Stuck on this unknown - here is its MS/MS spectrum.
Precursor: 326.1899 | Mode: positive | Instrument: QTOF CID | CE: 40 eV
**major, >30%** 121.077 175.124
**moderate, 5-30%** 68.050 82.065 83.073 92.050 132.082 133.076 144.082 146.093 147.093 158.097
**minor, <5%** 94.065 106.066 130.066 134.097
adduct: [M+H]+
neutral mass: 325.1824
precursor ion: C16H28N3O2S+
fragments: 175.124 C11H15N2+, 144.082 C10H10N+, 121.077 C7H9N2+, 92.050 C6H6N+, 83.073 C5H9N+
formula: C16H27N3O2S
rdbe: 5
groups: secondary amine; tertiary amine; pyridine; piperidine
smiles: CC(C)(CNC1CCN(Cc2ccccn2)CC1)S(C)(=O)=O
